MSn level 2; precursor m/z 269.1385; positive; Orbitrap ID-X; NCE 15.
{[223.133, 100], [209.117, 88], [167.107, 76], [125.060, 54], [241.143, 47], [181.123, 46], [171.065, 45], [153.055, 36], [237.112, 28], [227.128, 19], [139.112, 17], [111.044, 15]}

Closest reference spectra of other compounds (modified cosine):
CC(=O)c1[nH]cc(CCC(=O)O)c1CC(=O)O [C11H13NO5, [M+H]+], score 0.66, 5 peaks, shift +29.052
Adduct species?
[M+H-H2O]+
Formulas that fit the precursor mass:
C14H22O6 (+0.5 ppm), C8H15FN10O (+1.2 ppm), C12H22ClF3N2 (-2.0 ppm), C13H17F3N4 (+4.4 ppm); 13 CHNOPSFCl formulas within 5 ppm
Predicted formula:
C14H22O6
Product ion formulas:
223.133 C13H19O3+, 209.117 C12H17O3+, 167.107 C10H15O2+
Neutral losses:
CH2O2 (formic acid (or H2O + CO)) to 223.133
Connectivity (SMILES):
CCC(C)(C(=O)CC1C(=O)OC(C)(O)C1C)C(=O)OC
Q: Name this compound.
methyl 2-ethyl-4-[(3R,4R,5S)-5-hydroxy-4,5-dimethyl-2-oxooxolan-3-yl]-2-methyl-3-oxobutanoate
